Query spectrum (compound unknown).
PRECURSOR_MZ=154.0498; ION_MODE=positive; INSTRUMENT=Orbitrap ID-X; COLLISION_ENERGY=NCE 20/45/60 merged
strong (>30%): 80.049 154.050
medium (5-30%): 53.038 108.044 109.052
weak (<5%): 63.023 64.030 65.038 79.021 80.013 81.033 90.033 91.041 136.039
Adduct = [M+H]+
Formula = C7H7NO3
Groups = carboxylic acid, pyridine
Smiles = c1cc(=O)[nH]cc1CC(=O)O
